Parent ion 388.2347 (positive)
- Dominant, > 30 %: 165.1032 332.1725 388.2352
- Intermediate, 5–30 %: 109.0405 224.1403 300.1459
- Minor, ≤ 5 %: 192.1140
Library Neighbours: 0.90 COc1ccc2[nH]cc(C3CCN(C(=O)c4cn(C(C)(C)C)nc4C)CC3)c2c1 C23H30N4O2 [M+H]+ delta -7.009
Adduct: [M+H]+
Neutral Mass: 387.2270
Formula: C20H29N5O3
Fragments: 332.1725 C16H22N5O3+; 300.1459 C15H18N5O2+; 224.1403 C11H18N3O2+; 192.1140 C10H14N3O+; 165.1032 C9H13N2O+; 109.0405 C5H5N2O+
Smiles: COC1(c2nc(C3CC3)no2)CCN(C(=O)c2cn(C(C)(C)C)nc2C)CC1
Name: 1-(1-tert-butyl-3-methyl-1H-pyrazole-4-carbonyl)-4-(3-cyclopropyl-1,2,4-oxadiazol-5-yl)-4-methoxypiperidine
Instrument: Bruker timsTOF Pro 2
Collision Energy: 20 eV
Ccs: 205.8
